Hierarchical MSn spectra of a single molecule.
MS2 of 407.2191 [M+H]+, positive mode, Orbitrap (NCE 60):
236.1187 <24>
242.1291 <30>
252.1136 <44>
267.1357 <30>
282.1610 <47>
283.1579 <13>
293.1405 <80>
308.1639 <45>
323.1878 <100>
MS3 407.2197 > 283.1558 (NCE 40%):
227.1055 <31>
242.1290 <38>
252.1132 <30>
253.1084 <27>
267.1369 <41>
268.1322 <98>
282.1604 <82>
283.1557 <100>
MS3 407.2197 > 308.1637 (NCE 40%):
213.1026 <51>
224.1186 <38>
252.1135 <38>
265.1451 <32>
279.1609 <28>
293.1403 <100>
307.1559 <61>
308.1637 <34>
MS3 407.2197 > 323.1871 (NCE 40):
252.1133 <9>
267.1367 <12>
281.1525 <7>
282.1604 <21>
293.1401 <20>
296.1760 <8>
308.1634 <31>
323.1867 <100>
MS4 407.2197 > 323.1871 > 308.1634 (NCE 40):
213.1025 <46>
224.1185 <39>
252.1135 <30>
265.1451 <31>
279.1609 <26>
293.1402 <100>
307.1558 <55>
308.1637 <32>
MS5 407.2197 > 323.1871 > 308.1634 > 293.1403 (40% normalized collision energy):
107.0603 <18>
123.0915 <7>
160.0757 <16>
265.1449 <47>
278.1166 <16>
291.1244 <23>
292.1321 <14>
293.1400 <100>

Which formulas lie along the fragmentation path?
C22H27N6O2+ -(C6H8N2O)-> C16H19N4O+
C22H27N6O2+ -(C3H4N2O)-> C19H23N4O+ -(CH3)-> C18H20N4O+ -(CH3)-> C17H17N4O+
What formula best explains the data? C22H26N6O2. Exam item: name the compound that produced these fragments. Verucerfont. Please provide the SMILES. c1(-c2ccc(OC)cc2C)c(C)nn2c(NC(CC)c3nc(C)no3)cc(C)nc12.
